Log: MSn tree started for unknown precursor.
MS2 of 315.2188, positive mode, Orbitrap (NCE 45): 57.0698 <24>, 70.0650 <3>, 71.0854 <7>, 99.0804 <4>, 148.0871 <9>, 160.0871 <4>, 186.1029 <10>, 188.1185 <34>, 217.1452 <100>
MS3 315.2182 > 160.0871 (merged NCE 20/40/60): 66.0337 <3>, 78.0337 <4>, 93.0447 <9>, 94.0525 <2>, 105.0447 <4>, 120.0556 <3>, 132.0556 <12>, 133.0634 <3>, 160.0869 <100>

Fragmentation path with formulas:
C18H27N4O+ -(C9H17NO)-> C9H10N3+
- Adduct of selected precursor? [M+H]+
- Formula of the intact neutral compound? C18H26N4O
- SMILES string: n1c(C2CCN(C(=O)CC(C)(C)C)C2)n(CC)c2ncccc12
- State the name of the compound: 1-(3-{3-ETHYL-3H-IMIDAZO[4,5-B]PYRIDIN-2-YL}PYRROLIDIN-1-YL)-3,3-DIMETHYLBUTAN-1-ONE
